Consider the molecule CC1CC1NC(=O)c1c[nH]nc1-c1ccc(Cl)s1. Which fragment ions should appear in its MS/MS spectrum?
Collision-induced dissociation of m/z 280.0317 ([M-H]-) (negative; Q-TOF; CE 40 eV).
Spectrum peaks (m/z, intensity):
strong (>30%): 117.988 118.996 147.002 [C7H3N2S-]
medium (5-30%): 105.976 172.982 [C8HN2OS-] 181.971 [C7H3ClN2S-] 182.979 [C7H4ClN2S-] 189.000 [C8H3N3OS-] 196.052 202.008 [C9H4N3OS-] 209.967 [C8H3ClN2OS-] 210.067 228.023 [C11H6N3OS-] 229.031 [C11H7N3OS-] 244.055 [C12H10N3OS-]
Collision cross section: 164.6
